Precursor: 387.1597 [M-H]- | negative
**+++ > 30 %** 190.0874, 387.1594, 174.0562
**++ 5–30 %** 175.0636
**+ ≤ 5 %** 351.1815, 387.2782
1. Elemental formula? C20H25ClN4O2
2. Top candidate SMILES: CC(C)(C)c1ccc(O)c(NC(=O)c2nc(N3CCCCC3)ncc2Cl)c1
3. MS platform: Bruker timsTOF Pro 2
4. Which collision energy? 20/40/60 eV combined
5. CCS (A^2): 206.2
